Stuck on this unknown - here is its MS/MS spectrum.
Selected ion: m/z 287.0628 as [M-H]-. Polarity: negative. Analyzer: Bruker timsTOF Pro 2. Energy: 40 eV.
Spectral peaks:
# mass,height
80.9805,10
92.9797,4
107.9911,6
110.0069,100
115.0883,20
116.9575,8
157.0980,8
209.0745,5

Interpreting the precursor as [M-H]- gives M = 287.0628 + 1.0073, i.e. 288.0701 Da.
Taking C12H17ClN2O2S from the 51 candidates at 10 ppm (+0.5 ppm error, RDBE 5).
Here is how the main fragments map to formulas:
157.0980 C7H13N2O2-, loss of C5H3ClS
116.9575 C4H2ClS-, loss of C8H14N2O2
115.0883 C5H11N2O-, loss of C7H5ClOS
110.0069 C5H4NS-, loss of C7H12ClNO2
107.9911 C5H2NS-, loss of C7H14ClNO2
92.9797 C5HS-, loss of C7H15ClN2O2
80.9805 C4HS-, loss of C8H15ClN2O2
Observed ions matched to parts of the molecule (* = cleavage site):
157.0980 *NC(=O)C(NC(C)=O)C(C)C
116.9575 *c1ccc(Cl)s1
115.0883 *NC(=O)C(N*)C(C)C
110.0069 *NCc1ccc(*)s1
Name: N-[(5-chlorothiophen-2-yl)methyl]-2-acetamido-3-methylbutanamide; Formula: C12H17ClN2O2S; SMILES: CC(=O)NC(C(=O)NCc1ccc(Cl)s1)C(C)C
Alternative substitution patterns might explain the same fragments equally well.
